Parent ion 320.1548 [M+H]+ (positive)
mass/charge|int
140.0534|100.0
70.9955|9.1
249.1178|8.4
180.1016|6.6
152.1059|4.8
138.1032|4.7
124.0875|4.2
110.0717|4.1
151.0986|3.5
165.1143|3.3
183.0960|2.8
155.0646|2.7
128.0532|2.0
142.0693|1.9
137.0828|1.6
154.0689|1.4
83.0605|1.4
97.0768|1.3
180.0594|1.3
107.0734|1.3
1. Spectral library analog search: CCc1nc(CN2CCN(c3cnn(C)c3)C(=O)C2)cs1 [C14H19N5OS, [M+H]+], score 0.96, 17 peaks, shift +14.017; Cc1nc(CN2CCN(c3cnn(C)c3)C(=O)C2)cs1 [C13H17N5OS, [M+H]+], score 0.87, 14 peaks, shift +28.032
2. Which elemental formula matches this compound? C15H21N5OS
3. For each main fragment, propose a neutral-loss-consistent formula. 180.1016 C8H12N4O+; 140.0534 C7H10NS+; 138.1032 C7H12N3+
4. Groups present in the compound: lactam, tertiary amine, piperazine, pyrazole, thiazole
5. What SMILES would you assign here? CC(C)c1nc(CN2CCN(c3cnn(C)c3)C(=O)C2)cs1
6. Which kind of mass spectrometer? Bruker timsTOF Pro 2
7. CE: 40 eV
8. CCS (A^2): 176.6
